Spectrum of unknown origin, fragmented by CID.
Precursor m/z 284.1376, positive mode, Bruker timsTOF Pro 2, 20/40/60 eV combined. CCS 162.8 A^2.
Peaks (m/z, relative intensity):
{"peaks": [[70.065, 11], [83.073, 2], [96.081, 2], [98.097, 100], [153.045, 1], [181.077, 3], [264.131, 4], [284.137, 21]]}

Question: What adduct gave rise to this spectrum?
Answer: [M+H]+
Question: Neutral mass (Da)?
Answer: 283.1296
Question: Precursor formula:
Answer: C14H17F3N3+
Question: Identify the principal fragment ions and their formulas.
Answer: 264.131 C14H16F2N3+; 98.097 C6H12N+; 70.065 C4H8N+
Question: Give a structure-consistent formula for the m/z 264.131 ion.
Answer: C14H16F2N3+
Question: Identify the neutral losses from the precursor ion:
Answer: FH (hydrogen fluoride) to 264.131
Question: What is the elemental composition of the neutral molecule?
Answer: C14H16F3N3
Question: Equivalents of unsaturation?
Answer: 7
Question: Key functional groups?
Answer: tertiary amine, aniline nitrogen, nitrile, benzene ring, piperidine, trifluoromethyl
Question: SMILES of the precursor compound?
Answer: CN1CCC(Nc2cc(C#N)ccc2C(F)(F)F)CC1
